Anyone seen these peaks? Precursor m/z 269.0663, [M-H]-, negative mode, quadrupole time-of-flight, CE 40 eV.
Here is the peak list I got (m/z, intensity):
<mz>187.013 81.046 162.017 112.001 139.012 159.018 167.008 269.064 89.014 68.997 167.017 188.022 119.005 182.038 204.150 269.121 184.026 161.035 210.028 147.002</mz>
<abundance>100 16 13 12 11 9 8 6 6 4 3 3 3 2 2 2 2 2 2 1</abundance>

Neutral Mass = 270.0728
Precursor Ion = C11H8F3N4O-
Fragments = 187.013 C7H2F3N2O-; 159.018 C6H2F3N2-; 89.014 C5HN2-; 81.046 C4H5N2-; 68.997 CF3-
Formula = C11H9F3N4O
Rdbe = 8
Groups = amide, pyridine, pyrazole, trifluoromethyl
Smiles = Cn1nccc1C(=O)Nc1cc(C(F)(F)F)ccn1
